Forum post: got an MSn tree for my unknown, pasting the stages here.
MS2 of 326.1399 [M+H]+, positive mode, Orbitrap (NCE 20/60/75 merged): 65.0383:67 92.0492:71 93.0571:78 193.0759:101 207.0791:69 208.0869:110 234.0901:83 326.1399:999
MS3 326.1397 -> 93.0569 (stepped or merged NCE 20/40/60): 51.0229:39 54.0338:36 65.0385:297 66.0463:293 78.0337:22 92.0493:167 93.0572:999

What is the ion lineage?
C20H16N5+ -(C14H9N4)-> C6H7N+
Which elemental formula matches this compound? C20H15N5. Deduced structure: c1cc(Nc2nc3ccccc3[nH]2)cc(-c2nc3ccccc3[nH]2)c1.
